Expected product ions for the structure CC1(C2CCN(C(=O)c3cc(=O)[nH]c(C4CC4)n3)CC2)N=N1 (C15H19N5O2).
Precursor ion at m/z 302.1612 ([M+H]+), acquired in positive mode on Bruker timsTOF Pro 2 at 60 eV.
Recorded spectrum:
strong (>30%): 68.0134 [C3H2NO+] 68.0512 [C4H6N+] 77.0399 80.0494 [C5H6N+] 92.0499 [C6H6N+] 95.0737 [C6H9N+] 118.0654 [C8H8N+] 135.0569 [C7H7N2O+]
medium (5-30%): 67.0556 [C5H7+] 93.0700 [C7H9+]
Ion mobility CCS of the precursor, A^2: 176.6
